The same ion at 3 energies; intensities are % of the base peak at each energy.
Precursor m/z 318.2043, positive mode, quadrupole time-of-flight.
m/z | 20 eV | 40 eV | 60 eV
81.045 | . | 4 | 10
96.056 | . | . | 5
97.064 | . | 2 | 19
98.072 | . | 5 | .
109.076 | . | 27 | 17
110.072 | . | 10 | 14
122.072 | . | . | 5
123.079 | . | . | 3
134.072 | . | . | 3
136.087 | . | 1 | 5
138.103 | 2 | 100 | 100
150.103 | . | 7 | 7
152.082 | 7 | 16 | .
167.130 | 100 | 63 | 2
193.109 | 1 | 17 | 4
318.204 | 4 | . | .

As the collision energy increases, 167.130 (C8H15N4+) gives way to 138.103 (C7H12N3+) as the dominant ion.
Which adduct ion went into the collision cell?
[M+H]+
Which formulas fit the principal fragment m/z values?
193.109 C9H13N4O+, 167.130 C8H15N4+, 152.082 C7H10N3O+, 138.103 C7H12N3+, 110.072 C5H8N3+, 109.076 C6H9N2+, 97.064 C6H9O+, 81.045 C4H5N2+
Top-ranked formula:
C15H23N7O
Give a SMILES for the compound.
Cn1cnnc1C1CCCN(C(=O)NCCCn2cccn2)C1
